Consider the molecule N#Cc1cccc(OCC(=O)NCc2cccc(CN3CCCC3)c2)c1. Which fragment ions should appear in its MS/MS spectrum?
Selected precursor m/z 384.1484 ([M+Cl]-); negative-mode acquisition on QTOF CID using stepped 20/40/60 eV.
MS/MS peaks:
strong (>30%): 118.030 [C7H4NO-] 290.166 [C19H20N3-]
medium (5-30%): 348.171 [C21H22N3O2-] 310.164
weak (<5%): 129.046 [C8H5N2-] 160.054
